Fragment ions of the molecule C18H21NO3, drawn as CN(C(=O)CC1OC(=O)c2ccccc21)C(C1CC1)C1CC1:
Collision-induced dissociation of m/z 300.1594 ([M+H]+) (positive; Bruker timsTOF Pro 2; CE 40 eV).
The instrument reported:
[67.0544, 33%] [C5H7+] [77.0389, 10%] [C6H5+] [84.0811, 10%] [C5H10N+] [91.0553, 4%] [C7H7+] [93.0711, 24%] [C7H9+]
[95.0861, 75%] [C7H11+] [124.1132, 9%] [C8H14N+] [126.1285, 38%] [C8H16N+] [131.0501, 34%] [C9H7O+] [133.0292, 100%] [C8H5O2+]
[149.0606, 5%] [C9H9O2+] [152.1080, 7%] [C9H14NO+]
CCS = 166.9
